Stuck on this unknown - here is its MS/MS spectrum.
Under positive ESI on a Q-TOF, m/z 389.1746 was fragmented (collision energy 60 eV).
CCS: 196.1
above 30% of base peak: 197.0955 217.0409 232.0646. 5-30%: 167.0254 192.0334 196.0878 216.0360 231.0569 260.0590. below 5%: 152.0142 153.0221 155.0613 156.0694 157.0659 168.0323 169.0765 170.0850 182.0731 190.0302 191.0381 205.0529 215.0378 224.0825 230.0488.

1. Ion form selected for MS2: [M+H]+
2. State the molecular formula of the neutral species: C20H25ClN4O2
3. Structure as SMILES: C(CO)CC1CCN(C(=O)c2cc(Nc3nc(C)cc(C)n3)ccc2Cl)C1
